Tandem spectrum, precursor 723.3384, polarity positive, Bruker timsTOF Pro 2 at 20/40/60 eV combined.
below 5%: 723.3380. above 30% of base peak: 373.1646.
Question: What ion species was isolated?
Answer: [2M+Na]+
Question: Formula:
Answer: C20H22N4O2
Question: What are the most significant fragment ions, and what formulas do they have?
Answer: 373.1646 C20H22N4NaO2+
